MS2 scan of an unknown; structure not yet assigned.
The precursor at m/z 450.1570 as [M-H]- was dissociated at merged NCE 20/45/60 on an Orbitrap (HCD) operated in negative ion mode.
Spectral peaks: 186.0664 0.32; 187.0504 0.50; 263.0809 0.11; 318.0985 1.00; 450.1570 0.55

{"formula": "C26H21N5O3", "groups": "amide, benzene ring, furan, pyrazole, pyrimidine", "smiles": "O=C(CCc1ccccc1)Nc1cc(-c2ccco2)nn1-c1nc(=O)cc(-c2ccccc2)[nH]1"}
